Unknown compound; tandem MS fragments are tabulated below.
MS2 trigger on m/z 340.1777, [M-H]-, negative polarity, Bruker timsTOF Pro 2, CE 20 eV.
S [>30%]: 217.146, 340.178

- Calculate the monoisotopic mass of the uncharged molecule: 341.1852
- Report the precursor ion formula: C18H22N5O2-
- Annotate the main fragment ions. 217.146 C12H17N4-
- Determine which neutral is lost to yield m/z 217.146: C6H5NO2
- Which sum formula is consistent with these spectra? C18H23N5O2
- Rings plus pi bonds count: 10
- Identify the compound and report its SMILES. Cc1cc(CC(=O)N2CC(c3nc(C4CC4)n[nH]3)C(C3CC3)C2)no1
